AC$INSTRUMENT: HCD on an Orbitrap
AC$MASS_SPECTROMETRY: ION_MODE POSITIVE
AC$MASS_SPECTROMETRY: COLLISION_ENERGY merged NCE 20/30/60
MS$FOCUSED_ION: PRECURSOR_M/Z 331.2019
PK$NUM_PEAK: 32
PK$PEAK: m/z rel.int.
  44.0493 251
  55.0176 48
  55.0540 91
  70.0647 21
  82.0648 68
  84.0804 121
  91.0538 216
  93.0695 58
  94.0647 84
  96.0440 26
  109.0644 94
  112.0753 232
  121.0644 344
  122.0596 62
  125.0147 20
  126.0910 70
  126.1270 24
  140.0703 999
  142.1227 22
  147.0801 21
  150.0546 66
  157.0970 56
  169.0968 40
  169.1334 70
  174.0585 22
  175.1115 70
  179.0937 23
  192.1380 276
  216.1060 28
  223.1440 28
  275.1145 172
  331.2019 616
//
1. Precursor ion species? [M+H]+
2. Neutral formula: C19H26N2O3
3. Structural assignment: COc1ccccc1CC1CCCN1C(=O)C1CCN(C)C(=O)C1
